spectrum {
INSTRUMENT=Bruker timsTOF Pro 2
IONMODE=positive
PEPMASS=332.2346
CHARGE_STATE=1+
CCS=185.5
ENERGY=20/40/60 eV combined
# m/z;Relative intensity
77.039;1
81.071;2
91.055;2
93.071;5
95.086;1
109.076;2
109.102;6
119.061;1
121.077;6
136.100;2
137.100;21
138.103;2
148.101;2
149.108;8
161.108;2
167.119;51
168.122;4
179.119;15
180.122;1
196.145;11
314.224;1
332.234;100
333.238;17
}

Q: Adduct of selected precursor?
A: [M+H]+
Q: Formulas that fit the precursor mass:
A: C18H34ClNO2 (-1.5 ppm), C19H29N3O2 (+4.1 ppm), C14H30ClN7 (+6.6 ppm), C14H27F2N7 (-6.9 ppm), C14H29F4N3O (+8.0 ppm); 13 CHNOPSFCl formulas within 10 ppm
Q: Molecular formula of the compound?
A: C19H29N3O2
Q: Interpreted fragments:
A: 196.145 C10H18N3O+, 179.119 C10H15N2O+, 167.119 C9H15N2O+
Q: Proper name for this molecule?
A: N-{[(2R,3S)-2-(1-ethyl-1H-imidazol-2-yl)oxolan-3-yl]methyl}-2-(4-methylcyclohexylidene)acetamide
Q: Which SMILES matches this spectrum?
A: CC1CCC(=CC(=O)NCC2CCOC2c2nccn2CC)CC1
